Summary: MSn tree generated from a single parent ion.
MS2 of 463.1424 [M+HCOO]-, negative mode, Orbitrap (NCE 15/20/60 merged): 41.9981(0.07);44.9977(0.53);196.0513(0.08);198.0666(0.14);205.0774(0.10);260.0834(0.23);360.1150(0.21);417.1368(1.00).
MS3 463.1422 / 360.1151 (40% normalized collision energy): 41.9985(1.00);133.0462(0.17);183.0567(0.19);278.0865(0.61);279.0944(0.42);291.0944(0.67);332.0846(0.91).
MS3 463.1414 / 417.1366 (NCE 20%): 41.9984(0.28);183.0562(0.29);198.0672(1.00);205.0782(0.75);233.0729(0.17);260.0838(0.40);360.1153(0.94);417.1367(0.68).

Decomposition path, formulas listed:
C24H20FN4O5-, minus C3H5NO3 gives C21H15FN3O2-
C24H20FN4O5-, minus CH2O2 gives C23H18FN4O3-
- What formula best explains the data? C23H19FN4O3
- In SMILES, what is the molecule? C#CCNC(=O)c1cccc(-c2noc(C3CC(=O)N(C)C3c3ccc(F)cc3)n2)c1
